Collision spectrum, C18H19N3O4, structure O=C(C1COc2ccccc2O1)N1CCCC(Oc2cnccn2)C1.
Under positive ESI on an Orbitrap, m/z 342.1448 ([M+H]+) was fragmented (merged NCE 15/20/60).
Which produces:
m/e: 56.0495, 84.0807, 107.0494, 135.0445, 138.0917, 218.1176, 246.1125, 342.1443
rel. int.: 5, 56, 6, 31, 19, 8, 100, 12
